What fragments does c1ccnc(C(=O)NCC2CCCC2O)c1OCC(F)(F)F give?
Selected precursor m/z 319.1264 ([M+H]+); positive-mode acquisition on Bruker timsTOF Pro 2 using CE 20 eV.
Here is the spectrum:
81.070:6 98.097:4 176.033:5 204.027:43 221.054:100 222.037:3 233.054:52 283.106:2 301.116:94 319.127:66
